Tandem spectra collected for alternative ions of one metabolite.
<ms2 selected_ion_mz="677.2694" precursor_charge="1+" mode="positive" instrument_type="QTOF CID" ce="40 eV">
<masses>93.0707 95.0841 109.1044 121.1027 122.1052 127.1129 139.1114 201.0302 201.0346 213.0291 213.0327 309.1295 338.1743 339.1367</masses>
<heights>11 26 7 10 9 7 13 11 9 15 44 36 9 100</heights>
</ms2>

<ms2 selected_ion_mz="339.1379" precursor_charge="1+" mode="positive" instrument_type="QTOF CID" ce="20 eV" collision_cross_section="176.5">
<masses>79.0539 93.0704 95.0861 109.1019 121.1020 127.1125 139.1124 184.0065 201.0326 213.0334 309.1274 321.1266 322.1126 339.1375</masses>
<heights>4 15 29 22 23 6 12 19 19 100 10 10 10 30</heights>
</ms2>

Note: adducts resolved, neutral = 338.1311 from 677.2694 as [2M+H]+; 338.1306 from 339.1379 as [M+H]+.
FORMULA: C16H22N2O4S
FRAGMENTS: from the [2M+H]+ precursor, 339.1367 C16H23N2O4S+, 213.0327 C8H9N2O3S+, 139.1114 C9H15O+, 95.0841 C7H11+, 93.0707 C7H9+
SMILES: C1CN(S(=O)(=O)c2cccc(C(N)=O)c2)C(C)C12CCOCC2
